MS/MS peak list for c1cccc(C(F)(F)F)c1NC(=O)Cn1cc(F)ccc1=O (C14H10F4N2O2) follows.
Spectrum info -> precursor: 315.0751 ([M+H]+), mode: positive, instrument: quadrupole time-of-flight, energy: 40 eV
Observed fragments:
strong (>30%): 98.041 126.035 [C6H5FNO+] 154.031 [C7H5FNO2+]
medium (5-30%): 96.025
CCS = 232.9
